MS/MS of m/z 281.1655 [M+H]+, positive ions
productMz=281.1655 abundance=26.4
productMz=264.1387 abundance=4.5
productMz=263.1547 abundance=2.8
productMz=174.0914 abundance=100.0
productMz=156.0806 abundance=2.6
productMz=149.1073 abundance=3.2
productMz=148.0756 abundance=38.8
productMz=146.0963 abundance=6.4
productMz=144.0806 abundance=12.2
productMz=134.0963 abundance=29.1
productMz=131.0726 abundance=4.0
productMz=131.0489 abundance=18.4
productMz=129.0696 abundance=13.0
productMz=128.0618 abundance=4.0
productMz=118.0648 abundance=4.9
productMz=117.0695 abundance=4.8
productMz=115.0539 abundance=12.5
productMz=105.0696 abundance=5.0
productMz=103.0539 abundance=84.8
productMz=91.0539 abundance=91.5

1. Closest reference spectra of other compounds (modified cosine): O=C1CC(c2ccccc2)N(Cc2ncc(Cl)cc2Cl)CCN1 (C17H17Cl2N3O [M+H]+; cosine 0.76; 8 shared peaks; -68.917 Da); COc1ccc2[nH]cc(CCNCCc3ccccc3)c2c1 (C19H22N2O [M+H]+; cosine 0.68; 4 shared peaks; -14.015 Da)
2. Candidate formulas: C15H21FN2O2 (-1.7 ppm), C18H20N2O (+2.4 ppm), C16H25O2P (-3.5 ppm), C8H21FN8S (-4.2 ppm), C10H24N4O3S (+4.7 ppm); 8 CHNOPSFCl formulas within 5 ppm
3. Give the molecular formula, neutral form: C18H20N2O
4. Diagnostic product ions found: 91.0539 = benzyl/tropylium
5. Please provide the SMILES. NCCN(Cc1ccccc1)C(=O)C1Cc2ccccc21
6. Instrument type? Orbitrap ID-X
7. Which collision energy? stepped or merged NCE 20/30/60
